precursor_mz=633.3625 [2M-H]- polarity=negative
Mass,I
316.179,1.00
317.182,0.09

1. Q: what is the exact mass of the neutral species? 317.1852
2. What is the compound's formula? C16H23N5O2
3. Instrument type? Bruker timsTOF Pro 2
4. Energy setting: 40 eV
5. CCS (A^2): 242.5
